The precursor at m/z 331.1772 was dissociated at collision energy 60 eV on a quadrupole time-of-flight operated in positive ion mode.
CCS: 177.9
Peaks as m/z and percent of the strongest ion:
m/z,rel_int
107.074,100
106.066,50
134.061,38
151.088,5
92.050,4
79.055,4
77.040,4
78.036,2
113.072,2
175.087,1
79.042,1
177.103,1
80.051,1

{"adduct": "[M+H]+", "neutral_mass": "330.1692", "precursor_ion": "C17H23N4O3+", "fragments": "151.088 C8H11N2O+, 134.061 C8H8NO+, 107.074 C7H9N+, 106.066 C7H8N+, 92.050 C6H6N+, 77.040 C6H5+", "formula": "C17H22N4O3", "rdbe": "9", "smiles": "CCn1cc(OC2COCC2NC(=O)Cc2cccnc2C)cn1"}
